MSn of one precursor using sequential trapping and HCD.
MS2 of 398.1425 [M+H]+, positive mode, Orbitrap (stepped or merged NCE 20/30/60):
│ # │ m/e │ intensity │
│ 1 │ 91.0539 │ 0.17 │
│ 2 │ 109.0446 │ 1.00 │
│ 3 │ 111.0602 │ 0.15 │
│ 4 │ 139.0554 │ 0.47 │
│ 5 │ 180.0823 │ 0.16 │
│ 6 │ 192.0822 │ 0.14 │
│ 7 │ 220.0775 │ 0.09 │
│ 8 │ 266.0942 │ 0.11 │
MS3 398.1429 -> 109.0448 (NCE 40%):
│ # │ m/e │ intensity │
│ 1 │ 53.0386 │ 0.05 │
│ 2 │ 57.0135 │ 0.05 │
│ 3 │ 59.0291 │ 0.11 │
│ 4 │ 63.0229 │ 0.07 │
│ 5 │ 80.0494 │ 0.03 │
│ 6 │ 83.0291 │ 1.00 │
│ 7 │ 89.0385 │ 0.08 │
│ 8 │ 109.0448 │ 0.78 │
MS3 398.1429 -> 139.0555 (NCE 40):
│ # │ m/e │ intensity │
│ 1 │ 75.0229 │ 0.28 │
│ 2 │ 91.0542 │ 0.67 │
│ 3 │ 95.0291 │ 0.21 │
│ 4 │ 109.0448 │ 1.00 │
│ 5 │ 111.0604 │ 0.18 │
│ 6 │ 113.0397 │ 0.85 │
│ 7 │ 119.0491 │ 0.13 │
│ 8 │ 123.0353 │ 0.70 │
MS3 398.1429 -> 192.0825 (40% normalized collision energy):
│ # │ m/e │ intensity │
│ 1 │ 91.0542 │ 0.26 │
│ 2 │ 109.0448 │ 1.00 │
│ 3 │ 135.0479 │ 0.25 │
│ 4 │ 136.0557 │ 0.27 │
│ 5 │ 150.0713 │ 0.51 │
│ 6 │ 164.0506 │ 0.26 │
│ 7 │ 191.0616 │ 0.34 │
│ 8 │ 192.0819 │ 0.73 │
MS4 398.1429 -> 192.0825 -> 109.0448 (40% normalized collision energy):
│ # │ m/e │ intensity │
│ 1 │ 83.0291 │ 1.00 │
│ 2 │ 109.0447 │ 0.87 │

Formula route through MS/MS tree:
C20H18F2N5O2+ -(C13H12FN5O2)-> C7H6F+
C20H18F2N5O2+ -(C12H10FN5O)-> C8H8FO+
FORMULA	C20H17F2N5O2
SMILES	Cc1c(-c2nc(Cc3cccc(F)c3)no2)nnn1CCOc1ccc(F)cc1
